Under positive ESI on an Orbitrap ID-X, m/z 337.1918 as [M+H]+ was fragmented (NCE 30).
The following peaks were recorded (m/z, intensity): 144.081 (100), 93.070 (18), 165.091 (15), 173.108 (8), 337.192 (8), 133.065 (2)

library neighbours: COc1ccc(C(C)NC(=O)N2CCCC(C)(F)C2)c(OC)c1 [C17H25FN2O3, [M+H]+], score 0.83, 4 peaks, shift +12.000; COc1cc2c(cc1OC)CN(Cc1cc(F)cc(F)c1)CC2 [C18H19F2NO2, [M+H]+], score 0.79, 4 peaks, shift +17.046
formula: C21H24N2O2
fragments: 165.091 C10H13O2+, 144.081 C10H10N+, 93.070 C7H9+
groups: ester; methoxy; tertiary amine; benzene ring; indole; piperidine
smiles: CCC1=CC2CN3CCc4c([nH]c5ccccc45)C(C(=O)OC)(C2)C13
name: Catharanthine
